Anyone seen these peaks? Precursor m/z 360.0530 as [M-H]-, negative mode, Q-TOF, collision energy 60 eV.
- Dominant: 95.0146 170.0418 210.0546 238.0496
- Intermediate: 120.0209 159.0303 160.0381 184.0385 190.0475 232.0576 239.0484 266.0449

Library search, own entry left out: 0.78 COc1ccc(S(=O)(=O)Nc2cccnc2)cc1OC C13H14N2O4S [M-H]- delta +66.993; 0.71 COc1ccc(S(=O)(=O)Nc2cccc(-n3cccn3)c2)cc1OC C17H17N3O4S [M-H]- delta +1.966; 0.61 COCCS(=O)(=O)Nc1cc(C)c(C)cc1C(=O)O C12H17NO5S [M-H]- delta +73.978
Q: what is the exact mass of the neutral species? 361.0596
What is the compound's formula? C15H14F3NO4S
Label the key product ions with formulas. 266.0449 C13H10F2NOS-; 160.0381 C7H5F3N-; 120.0209 C7H4O2-
Structure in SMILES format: COc1ccc(S(=O)(=O)Nc2ccc(C(F)(F)F)cc2)cc1OC
